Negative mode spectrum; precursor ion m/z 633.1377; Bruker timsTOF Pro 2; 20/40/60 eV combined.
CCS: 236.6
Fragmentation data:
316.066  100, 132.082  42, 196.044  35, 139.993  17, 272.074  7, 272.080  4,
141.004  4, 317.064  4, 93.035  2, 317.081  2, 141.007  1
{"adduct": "[2M-H]-", "formula": "C16H15NO4S", "smiles": "C=CCN(c1ccccc1)S(=O)(=O)c1cccc(C(=O)O)c1"}
